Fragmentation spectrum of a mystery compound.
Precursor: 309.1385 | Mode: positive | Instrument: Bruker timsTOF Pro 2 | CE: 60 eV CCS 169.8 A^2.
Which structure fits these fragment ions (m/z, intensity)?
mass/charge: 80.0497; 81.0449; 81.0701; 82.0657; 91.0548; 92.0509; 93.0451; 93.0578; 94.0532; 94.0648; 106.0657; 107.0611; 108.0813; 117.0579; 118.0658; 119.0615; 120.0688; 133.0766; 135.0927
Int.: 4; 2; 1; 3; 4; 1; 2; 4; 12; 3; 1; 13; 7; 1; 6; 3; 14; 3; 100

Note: [M+H]+ assumed; M = 309.1385 - 1.0073 = 308.1312 Da.
Elemental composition C14H20N4O2S (+1.7 ppm, RDBE 7), picked from 33 formulas within 10 ppm.
Main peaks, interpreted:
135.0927 C8H11N2+, loss of C6H10N2O2S
120.0688 C7H8N2+, loss of C7H13N2O2S
118.0658 C8H8N+, loss of C6H13N3O2S
107.0611 C6H7N2+, loss of C8H14N2O2S
94.0532 C5H6N2+, loss of C9H15N2O2S
Cleavage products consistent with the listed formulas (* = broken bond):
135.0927 *Cc1cn2c(n1)CCCC2
120.0688 *c1cn2c(n1)CCCC2
The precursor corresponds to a C14H20N4O2S species with structure CN(Cc1cn2c(n1)CCCC2)S(=O)(=O)CC1(C#N)CC1.
